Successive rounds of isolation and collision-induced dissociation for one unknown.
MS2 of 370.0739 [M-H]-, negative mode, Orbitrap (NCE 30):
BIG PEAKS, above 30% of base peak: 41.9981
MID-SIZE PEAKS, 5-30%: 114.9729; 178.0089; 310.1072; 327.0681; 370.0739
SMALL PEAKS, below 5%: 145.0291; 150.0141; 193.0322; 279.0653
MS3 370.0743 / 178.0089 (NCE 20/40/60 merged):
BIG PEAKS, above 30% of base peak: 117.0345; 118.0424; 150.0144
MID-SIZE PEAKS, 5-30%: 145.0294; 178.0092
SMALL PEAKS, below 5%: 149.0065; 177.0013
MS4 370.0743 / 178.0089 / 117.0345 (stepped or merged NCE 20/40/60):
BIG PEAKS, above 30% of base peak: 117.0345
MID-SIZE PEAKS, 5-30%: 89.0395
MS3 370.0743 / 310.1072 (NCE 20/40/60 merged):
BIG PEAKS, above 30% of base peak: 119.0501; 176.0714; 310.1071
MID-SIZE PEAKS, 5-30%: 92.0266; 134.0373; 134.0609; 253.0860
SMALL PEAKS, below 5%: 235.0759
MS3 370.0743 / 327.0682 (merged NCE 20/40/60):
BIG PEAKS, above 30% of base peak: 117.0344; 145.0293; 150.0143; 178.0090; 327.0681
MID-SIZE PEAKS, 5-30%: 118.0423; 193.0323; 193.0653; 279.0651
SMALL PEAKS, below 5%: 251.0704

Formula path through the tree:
C19H16NO5S-, minus C10H10NO3 gives C9H6O2S-, minus CHOS gives C8H5O-
C19H16NO5S-, minus COS gives C18H16NO4-
C19H16NO5S-, minus CHNO gives C18H15O4S-
{"formula": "C19H17NO5S", "smiles": "COc1cccc(C(=O)COc2ccc(CC3SC(=O)NC3=O)cc2)c1"}
